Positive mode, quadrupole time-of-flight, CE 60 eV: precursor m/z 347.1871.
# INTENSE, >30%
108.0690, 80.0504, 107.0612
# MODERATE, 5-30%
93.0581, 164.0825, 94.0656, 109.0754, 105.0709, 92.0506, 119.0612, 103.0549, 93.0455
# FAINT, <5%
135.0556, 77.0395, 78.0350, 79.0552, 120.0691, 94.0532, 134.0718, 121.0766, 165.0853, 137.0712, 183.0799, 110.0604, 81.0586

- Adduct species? [M+H]+
- What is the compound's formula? C21H22N4O
- Deduced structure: CNc1cc(C(=O)N(CCc2ccccc2)Cc2cccnc2)ccn1
